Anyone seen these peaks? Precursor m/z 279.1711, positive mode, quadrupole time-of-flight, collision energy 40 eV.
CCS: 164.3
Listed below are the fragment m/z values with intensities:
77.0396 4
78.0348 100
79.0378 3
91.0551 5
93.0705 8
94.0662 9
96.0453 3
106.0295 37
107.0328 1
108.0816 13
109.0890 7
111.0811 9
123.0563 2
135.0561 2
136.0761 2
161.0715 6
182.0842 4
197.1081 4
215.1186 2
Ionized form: [M+H]+
Which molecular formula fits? C15H22N2O3
Structure, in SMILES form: c1(C(=O)NCC2(O)CC(OCC)C2(C)C)ccccn1
